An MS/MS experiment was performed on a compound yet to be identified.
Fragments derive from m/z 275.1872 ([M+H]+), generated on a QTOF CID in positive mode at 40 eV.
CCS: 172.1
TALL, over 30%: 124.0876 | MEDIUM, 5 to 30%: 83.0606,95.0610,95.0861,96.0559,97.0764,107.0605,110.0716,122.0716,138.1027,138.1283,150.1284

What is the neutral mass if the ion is [M+H]+? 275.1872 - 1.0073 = 274.1799 Da.
Entry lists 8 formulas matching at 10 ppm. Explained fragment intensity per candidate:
C15H22N4O +2.1 ppm, 100%
C12H23FN4O2 -2.1 ppm, 93%
C13H27N2O2P -4.0 ppm, 38%
C14H27ClN2O -4.6 ppm, 22%
C8H19FN10 +7.7 ppm, 96%
m/z 138.1283 unexplained by C8H19FN10; explained by C15H22N4O as C9H16N+.
The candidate C15H22N4O wins on explained fragment intensity; error +2.1 ppm, RDBE 7.
Sub-formulas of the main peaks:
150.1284 C10H16N+, loss of C5H7N3O
138.1027 C7H12N3+, loss of C8H11NO
124.0876 C6H10N3+, loss of C9H13NO
97.0764 C5H9N2+, loss of C10H14N2O
96.0559 C4H6N3+, loss of C11H17NO
95.0610 C5H7N2+, loss of C10H16N2O
83.0606 C4H7N2+, loss of C11H16N2O
Possible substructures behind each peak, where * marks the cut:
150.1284 *CCN(C*)CC1CC=CCC1
124.0876 *CCN(*)c1cnn(C)c1
96.0559 *N(*)c1cnn(C)c1
83.0606 *c1cnn(C)c1
Identified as 4-[(cyclohex-3-en-1-yl)methyl]-1-(1-methyl-1H-pyrazol-4-yl)piperazin-2-one (C15H22N4O); SMILES: C1=CCCC(CN2CCN(c3cnn(C)c3)C(=O)C2)C1
